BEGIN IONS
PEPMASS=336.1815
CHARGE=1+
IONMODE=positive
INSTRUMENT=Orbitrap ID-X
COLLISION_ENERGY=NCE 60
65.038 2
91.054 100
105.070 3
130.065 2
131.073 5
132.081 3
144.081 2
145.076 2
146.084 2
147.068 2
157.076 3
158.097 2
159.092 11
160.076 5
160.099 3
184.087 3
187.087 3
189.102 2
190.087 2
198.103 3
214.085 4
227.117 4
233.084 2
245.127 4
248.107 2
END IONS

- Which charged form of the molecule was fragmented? [M+H]+
- Assigned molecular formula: C19H21N5O
- Structure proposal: Cc1ccc(Nc2n[nH]nc2C(=O)N(C)Cc2ccccc2)cc1C
